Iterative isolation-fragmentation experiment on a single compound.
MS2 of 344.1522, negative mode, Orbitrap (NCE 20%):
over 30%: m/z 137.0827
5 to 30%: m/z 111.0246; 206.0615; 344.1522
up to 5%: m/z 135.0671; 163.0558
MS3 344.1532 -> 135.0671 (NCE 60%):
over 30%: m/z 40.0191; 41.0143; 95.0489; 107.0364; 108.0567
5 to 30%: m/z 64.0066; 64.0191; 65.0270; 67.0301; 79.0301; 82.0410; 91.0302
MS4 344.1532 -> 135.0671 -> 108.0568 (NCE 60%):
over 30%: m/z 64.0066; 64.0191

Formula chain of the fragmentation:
C17H19FN5O2- -(C11H12FNO2)-> C6H7N4- -(CHN)-> C5H6N3-
1. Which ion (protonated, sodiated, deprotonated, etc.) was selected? [M-H]-
2. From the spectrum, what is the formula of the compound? C17H20FN5O2
3. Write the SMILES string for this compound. Cc1nc2n(n1)CCN(C(=O)NC1CCCOc3cc(F)ccc31)C2
